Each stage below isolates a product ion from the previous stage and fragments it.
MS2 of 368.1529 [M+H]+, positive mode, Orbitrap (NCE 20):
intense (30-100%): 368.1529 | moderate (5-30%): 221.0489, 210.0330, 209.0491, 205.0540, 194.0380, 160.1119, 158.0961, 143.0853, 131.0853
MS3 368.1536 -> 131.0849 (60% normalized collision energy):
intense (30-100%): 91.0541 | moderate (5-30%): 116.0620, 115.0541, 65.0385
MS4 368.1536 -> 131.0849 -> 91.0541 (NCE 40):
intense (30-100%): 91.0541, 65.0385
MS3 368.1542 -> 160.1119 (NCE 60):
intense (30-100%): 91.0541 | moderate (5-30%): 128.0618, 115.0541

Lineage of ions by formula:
C19H22N5OS+ -(C9H11N5OS)-> C10H11+ -(C3H4)-> C7H7+
C19H22N5OS+ -(C8H8N4OS)-> C11H14N+
Elemental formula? C19H21N5OS. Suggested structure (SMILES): Cn1cc(-c2nc(C(=O)N3CC(CN)C(c4ccccc4)C3)cs2)cn1.
